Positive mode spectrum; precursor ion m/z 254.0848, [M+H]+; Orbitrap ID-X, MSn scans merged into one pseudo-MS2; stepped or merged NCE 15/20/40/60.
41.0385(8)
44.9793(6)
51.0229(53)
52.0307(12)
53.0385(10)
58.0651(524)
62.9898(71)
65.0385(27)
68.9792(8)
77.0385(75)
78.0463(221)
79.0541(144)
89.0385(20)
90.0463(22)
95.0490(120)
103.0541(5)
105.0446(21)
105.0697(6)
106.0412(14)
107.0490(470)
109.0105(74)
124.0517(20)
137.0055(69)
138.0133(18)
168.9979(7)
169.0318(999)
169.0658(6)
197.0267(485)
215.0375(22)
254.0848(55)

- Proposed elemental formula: C12H15NO3S
- RDBE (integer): 6
- Structural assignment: CS(=O)(=O)c1ccccc1CC(=O)NC1CC1
